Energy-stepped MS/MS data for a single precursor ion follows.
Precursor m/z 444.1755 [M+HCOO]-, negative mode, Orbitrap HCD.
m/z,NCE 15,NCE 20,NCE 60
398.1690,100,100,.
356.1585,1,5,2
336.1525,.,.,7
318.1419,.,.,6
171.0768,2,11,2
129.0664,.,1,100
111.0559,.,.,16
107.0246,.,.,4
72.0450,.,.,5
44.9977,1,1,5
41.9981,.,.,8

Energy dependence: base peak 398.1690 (C19H23F3N3O3-) at low CE -> 129.0664 (C5H9N2O2-) at high CE.
Interpreted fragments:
398.1690 C19H23F3N3O3-; 171.0768 C7H11N2O3-; 129.0664 C5H9N2O2-; 111.0559 C5H7N2O-
Neutral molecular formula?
C19H24F3N3O3
Propose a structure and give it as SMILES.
CC(=O)N1CC(O)CC1C(=O)NC1CN(CC(F)(F)F)CC1c1ccccc1
